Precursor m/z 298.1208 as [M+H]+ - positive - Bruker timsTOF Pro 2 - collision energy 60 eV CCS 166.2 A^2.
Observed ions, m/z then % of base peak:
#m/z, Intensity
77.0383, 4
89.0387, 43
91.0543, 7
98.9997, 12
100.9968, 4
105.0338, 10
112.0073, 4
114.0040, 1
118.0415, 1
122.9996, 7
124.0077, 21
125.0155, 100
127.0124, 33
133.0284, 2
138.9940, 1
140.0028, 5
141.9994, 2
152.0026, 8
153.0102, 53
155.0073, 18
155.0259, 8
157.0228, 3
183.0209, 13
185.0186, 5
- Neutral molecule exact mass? 297.1132
- Formula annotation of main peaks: 183.0209 C9H8ClO2+; 155.0259 C8H8ClO+; 153.0102 C8H6ClO+; 152.0026 C8H5ClO+; 125.0155 C7H6Cl+; 124.0077 C7H5Cl+; 105.0338 C7H5O+; 89.0387 C7H5+
- What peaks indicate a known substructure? 125.0155 = chlorobenzyl, 105.0338 = benzoyl, 91.0543 = benzyl/tropylium
- Which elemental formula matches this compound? C15H20ClNO3
- Count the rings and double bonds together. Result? 6
- Give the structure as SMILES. COC(=O)c1ccc(Cl)c(CN(C)CC2CCOC2)c1
- What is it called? methyl 4-chloro-3-({methyl[(oxolan-3-yl)methyl]amino}methyl)benzoate
